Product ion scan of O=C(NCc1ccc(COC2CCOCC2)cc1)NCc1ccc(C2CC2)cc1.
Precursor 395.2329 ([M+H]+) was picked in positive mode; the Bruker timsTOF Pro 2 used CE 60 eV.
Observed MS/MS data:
77.0389 (60)
91.0545 (928)
93.0700 (72)
103.0548 (80)
105.0703 (91)
115.0545 (201)
116.0624 (430)
119.0733 (49)
120.0805 (52)
127.0539 (25)
128.0622 (68)
129.0702 (151)
131.0860 (1000)
146.0601 (31)
Ion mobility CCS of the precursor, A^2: 209.4
